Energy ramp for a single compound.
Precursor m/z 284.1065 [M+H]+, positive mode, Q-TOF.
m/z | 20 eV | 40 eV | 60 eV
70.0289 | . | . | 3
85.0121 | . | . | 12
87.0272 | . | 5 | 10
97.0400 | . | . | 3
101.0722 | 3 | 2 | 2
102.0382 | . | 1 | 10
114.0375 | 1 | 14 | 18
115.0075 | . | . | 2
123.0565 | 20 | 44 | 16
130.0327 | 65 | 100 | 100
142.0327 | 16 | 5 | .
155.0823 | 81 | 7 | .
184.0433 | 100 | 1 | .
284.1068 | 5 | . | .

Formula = C12H17N3O3S
Smiles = COC(C)c1noc(CCn2c(C)c(C)sc2=O)n1
